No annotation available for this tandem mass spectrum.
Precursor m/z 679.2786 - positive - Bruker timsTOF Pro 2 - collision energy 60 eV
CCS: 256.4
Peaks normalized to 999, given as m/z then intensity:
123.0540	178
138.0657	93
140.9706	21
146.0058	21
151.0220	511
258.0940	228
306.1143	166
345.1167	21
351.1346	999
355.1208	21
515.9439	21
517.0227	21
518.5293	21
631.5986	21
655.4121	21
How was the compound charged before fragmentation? [2M+Na]+
MONOISOTOPIC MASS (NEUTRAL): 328.1457
Deduce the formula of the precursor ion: C30H48N4NaO8S2+
Annotate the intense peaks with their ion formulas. 351.1346 C15H24N2NaO4S+, 123.0540 C4H8N2NaO+
Proposed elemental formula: C15H24N2O4S
Candidate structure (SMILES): COc1ccc(S(=O)(=O)NC(CC(C)C)C(=O)N(C)C)cc1
